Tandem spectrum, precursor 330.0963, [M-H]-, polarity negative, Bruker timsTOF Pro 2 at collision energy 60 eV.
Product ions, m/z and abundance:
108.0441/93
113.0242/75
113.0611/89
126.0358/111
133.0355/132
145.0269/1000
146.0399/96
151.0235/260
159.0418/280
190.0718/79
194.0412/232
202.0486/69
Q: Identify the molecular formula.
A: C15H16F3NO4
Q: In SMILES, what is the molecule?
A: O=C(O)CN(Cc1ccc(C(F)(F)F)cc1)C(=O)C1CCCO1
Q: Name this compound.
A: 2-[1-(oxolan-2-yl)-N-{[4-(trifluoromethyl)phenyl]methyl}formamido]acetic acid
